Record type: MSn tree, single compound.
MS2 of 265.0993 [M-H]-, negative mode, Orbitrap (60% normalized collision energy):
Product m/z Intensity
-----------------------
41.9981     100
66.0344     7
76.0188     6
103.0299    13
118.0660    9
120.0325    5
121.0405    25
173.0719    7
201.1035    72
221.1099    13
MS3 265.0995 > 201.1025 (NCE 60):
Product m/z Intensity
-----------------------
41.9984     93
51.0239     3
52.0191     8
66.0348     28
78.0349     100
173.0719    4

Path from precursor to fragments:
C13H14FN2O3- -(CHFO2)-> C12H13N2O-
Formula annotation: C13H15FN2O3. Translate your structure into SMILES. O=C(O)c1cncc(C(=O)NC2CCCCC2F)c1.
